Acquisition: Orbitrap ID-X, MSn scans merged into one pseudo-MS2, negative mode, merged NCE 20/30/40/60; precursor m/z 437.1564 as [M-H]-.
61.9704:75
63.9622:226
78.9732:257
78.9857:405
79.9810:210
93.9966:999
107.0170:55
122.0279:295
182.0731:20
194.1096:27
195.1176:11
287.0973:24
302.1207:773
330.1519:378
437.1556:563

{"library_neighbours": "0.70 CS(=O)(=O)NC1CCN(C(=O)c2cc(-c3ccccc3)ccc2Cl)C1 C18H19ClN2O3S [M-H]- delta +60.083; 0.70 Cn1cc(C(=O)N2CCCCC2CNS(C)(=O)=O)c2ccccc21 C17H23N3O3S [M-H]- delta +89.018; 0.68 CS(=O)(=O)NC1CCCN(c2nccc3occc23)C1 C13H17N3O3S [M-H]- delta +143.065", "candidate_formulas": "C21H30N2O4S2 (-2.3 ppm), C23H24FN4O2P (+3.6 ppm), C29H26O2S (-3.8 ppm); 113 CHNOPSFCl formulas within 5 ppm", "formula": "C21H30N2O4S2", "fragments": "330.1519 C19H24NO2S-; 302.1207 C17H20NO2S-; 122.0279 C3H8NO2S-; 93.9966 CH4NO2S-; 79.9810 H2NO2S-; 78.9857 CH3O2S-; 78.9732 HNO2S-; 63.9622 O2S-", "class": "Benzene and substituted derivatives / Biphenyls and derivatives", "name": "Mibampator", "smiles": "CC(CNS(=O)(=O)C(C)C)c1ccc(-c2ccc(CCNS(C)(=O)=O)cc2)cc1"}
